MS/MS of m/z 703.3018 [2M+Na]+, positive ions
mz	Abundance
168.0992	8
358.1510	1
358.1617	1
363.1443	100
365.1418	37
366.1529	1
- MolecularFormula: C17H25ClN2O3
- Ion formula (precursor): C34H50Cl2N4NaO6+
- Fragment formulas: 363.1443 C17H25ClN2NaO3+; 168.0992 C7H15NNaO2+
- What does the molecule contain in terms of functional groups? alcohol; urea; benzene ring; morpholine; aryl chloride
- Structure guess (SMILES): CCC(NC(=O)N1CCOCC1CC(C)O)c1cccc(Cl)c1
- Which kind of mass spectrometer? Bruker timsTOF Pro 2
- CE: 20/40/60 eV combined
- CCS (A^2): 256.6
